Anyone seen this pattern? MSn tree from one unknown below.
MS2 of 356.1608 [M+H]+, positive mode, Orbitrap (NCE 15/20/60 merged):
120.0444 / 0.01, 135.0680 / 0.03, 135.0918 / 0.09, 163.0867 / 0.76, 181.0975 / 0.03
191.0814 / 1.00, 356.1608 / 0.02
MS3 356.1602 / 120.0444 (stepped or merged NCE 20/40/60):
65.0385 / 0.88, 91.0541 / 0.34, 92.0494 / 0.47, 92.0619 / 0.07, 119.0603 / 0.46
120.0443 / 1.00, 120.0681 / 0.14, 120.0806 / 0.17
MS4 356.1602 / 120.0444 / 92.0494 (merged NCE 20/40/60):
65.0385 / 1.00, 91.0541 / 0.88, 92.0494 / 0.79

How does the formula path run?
C19H22N3O4+, minus C12H16N2O3 gives C7H6NO+, minus CO gives C6H6N+
{"formula": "C19H21N3O4", "smiles": "O=C(Cn1nc2c(cc1=O)CCCC2)NC(Cc1ccccc1)C(=O)O"}
